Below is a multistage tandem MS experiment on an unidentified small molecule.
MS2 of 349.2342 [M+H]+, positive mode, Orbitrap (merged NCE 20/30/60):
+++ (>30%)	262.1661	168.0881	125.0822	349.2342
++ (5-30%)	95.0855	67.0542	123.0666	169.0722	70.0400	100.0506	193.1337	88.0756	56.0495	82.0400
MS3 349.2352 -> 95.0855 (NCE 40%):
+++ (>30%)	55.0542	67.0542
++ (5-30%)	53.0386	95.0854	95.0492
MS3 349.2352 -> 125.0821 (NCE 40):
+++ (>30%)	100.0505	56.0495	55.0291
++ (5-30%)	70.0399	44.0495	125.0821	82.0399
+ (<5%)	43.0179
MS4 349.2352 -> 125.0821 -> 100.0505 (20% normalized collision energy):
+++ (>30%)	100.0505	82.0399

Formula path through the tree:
C17H29N6O2+ -(C10H18N6O2)-> C7H11+
C17H29N6O2+ -(C12H20N2O2)-> C5H9N4+
{"formula": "C17H28N6O2", "smiles": "O=C(NCC1(N2CCOCC2)CCCCC1)N1CCn2cnnc2C1"}
